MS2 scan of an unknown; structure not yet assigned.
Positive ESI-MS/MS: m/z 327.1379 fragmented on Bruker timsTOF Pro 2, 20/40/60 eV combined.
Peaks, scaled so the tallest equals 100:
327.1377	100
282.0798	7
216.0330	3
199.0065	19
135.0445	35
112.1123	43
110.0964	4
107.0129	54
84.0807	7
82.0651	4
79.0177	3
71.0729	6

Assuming [M+H]+, what neutral mass results? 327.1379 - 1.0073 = 326.1306 Da.
Accurate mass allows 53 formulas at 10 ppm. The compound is C15H22N2O4S (+1.8 ppm, 6 rings plus double bonds).
Main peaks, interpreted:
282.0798 C13H16NO4S+, loss of dimethylamine or ethylamine (C2H7N)
199.0065 C8H7O4S+, loss of C7H16N2
135.0445 C8H7O2+, loss of C7H16N2O2S
112.1123 C7H14N+, loss of C8H9NO4S
107.0129 C6H3O2+, loss of C9H20N2O2S
84.0807 C5H10N+, loss of C10H13NO4S
71.0729 C4H9N+, loss of C11H14NO4S
Output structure CN(C)C1CCCC1NS(=O)(=O)c1cccc2c1OCCO2, formula C15H22N2O4S.
